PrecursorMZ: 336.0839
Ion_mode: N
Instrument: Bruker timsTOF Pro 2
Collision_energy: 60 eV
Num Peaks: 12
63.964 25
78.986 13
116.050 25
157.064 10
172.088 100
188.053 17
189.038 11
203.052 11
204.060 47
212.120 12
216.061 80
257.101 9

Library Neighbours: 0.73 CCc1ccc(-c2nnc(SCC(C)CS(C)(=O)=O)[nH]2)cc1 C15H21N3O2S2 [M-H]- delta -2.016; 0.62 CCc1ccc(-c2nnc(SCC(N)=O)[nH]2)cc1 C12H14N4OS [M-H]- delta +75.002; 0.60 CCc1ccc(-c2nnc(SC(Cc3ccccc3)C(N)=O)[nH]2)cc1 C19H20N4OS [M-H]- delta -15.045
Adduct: [M-H]-
Formula: C15H19N3O2S2
Fragments: 257.101 C14H15N3S-, 216.061 C11H10N3S-, 204.060 C10H10N3S-, 172.088 C10H10N3-, 78.986 CH3O2S-, 63.964 O2S-
Groups: sulfone, thioether, benzene ring
Smiles: CCc1ccc(-c2nnc(SCC3(C)CS(=O)(=O)C3)[nH]2)cc1
